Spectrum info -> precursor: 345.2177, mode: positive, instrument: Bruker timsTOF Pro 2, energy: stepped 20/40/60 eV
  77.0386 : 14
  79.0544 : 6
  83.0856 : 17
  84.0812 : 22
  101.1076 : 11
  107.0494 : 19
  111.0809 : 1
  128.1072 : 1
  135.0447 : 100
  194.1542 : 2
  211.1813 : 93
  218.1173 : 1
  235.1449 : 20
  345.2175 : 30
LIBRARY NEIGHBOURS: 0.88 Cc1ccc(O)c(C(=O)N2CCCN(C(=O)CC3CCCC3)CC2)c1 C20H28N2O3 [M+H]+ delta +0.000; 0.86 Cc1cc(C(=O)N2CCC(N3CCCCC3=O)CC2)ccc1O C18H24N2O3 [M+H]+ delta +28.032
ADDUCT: [M+H]+
CANDIDATE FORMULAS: C20H28N2O3 (+1.3 ppm), C15H31F3N2OS (-1.4 ppm), C17H29FN2O4 (-2.1 ppm), C15H29ClN6O (+3.7 ppm), C20H28F4 (-6.7 ppm); 27 CHNOPSFCl formulas within 10 ppm
FORMULA: C20H28N2O3
FRAGMENTS: 235.1449 C13H19N2O2+; 211.1813 C12H23N2O+; 135.0447 C8H7O2+; 107.0494 C7H7O+; 84.0812 C5H10N+
SMILES: Cc1ccc(O)c(C(=O)N2CCC(NC(=O)C3CCCCC3)CC2)c1
NAME: N-[1-(2-hydroxy-5-methylbenzoyl)piperidin-4-yl]cyclohexanecarboxamide
